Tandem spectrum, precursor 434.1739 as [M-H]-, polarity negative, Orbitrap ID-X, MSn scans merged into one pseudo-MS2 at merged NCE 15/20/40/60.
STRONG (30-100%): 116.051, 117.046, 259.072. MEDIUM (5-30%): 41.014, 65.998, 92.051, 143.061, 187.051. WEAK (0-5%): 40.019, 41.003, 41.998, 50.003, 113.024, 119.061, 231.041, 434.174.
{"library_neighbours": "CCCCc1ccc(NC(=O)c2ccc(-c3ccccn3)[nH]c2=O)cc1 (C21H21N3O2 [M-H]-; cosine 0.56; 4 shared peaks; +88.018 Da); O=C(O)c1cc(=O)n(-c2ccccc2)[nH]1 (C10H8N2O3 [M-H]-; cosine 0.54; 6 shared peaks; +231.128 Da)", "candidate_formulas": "C12H28F2N7O6P (+1.2 ppm), C14H32ClF2N7S2 (-1.2 ppm), C24H25N3O5 (+4.0 ppm); 80 CHNOPSFCl formulas within 5 ppm", "formula": "C24H25N3O5", "diagnostic_ions": "41.998 = cyanate", "smiles": "c1(-n2nc(C(=O)OCC)c(OCC(=O)Nc3ccc(C(C)C)cc3)cc2=O)ccccc1"}
